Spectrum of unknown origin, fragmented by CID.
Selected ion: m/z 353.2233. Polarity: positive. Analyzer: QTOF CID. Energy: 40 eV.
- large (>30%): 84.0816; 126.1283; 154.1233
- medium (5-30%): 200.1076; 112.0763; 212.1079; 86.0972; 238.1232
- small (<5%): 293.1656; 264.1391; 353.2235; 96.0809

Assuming [M+H]+, what neutral mass results? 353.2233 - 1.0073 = 352.2160 Da.
Entry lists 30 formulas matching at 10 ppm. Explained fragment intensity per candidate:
C13H30FN6O2P +2.4 ppm, 51%
C12H29FN8OS -2.5 ppm, 51%
C22H28N2O2 +2.7 ppm, 60%
C12H26F2N8O2 +3.8 ppm, 60%
C15H25FN8O +7.1 ppm, 56%
Candidate C22H28N2O2 preferred (+2.7 ppm, RDBE 10); candidates such as C12H26F2N8O2 achieve the same coverage only with more heteroatom kinds.
Key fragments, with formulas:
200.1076 C13H14NO+, loss of C9H15NO
154.1233 C9H16NO+, loss of C13H13NO
126.1283 C8H16N+, loss of C14H13NO2
112.0763 C6H10NO+, loss of C16H19NO
84.0816 C5H10N+, loss of C17H19NO2; tetrahydropyridinium (piperidine type)
Pieces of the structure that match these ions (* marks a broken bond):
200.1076 *Nc1ccccc1-c1ccc(OC)cc1
154.1233 *C(=O)C1CCCN(C(C)C)C1
126.1283 *C1CCCN(C(C)C)C1
112.0763 *C(=O)C1CCCN(*)C1
Output: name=N-{4'-methoxy-[1,1'-biphenyl]-2-yl}-1-(propan-2-yl)piperidine-3-carboxamide; formula=C22H28N2O2; smiles=COc1ccc(-c2ccccc2NC(=O)C2CCCN(C(C)C)C2)cc1
